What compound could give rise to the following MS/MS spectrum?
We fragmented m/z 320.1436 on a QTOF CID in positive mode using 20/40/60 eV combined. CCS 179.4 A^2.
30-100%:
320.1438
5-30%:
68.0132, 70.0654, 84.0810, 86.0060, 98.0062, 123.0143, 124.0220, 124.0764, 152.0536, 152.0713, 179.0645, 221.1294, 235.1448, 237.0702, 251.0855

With [M+H]+ as the ion type, we get M = 320.1436 - 1.0073 = 319.1363.
Even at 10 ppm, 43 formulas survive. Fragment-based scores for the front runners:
C9H21N9S2 +0.6 ppm, 84%
C13H22FN3O3S -0.8 ppm, 91%
C16H21N3O2S +2.7 ppm, 100%
C9H18FN9OS +7.6 ppm, 91%
Record: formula C16H21N3O2S; mass accuracy +2.7 ppm; RDBE 8; chosen by fragment support.
Working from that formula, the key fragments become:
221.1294 C12H17N2O2+, loss of C4H5NS
152.0713 C8H10NO2+, loss of C8H12N2S
152.0536 C8H10NS+, loss of C8H12N2O2
84.0810 C5H10N+, loss of C11H12N2O2S; tetrahydropyridinium (piperidine type)
68.0132 C3H2NO+, loss of C13H20N2OS
Candidate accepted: CCC(C)c1cc(C(=O)N2CCCCC2c2nccs2)on1, C16H21N3O2S.
Note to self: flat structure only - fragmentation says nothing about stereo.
